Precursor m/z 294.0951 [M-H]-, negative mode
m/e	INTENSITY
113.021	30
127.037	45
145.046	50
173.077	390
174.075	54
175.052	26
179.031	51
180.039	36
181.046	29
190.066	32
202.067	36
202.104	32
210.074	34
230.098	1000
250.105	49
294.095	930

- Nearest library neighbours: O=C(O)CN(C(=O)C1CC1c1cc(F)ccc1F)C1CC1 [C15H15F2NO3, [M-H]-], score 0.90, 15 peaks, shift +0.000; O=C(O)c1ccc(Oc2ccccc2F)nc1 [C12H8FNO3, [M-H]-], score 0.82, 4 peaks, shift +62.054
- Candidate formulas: C15H15F2NO3 (+1.3 ppm), C10H18F5NOS (-1.9 ppm), C18H14FNO2 (+5.1 ppm), C21H13NO (+9.0 ppm); 31 CHNOPSFCl formulas within 10 ppm
- Empirical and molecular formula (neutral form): C15H15F2NO3
- Major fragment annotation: 250.105 C14H14F2NO-; 230.098 C14H13FNO-; 179.031 C10H5F2O-; 145.046 C10H6F-; 127.037 C7H5F2-
- Neutral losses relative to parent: CO2 (carbon dioxide) to 250.105
- Please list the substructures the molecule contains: carboxylic acid, amide, benzene ring, aryl fluoride
- SMILES: C(=O)(O)CN(C(=O)C1CC1c1ccc(F)cc1F)C1CC1
- Structure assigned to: 2-{N-cyclopropyl-1-[2-(2,4-difluorophenyl)cyclopropyl]formamido}acetic acid
- MS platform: Bruker timsTOF Pro 2
- Energy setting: 20 eV
- Collision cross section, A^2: 166.1
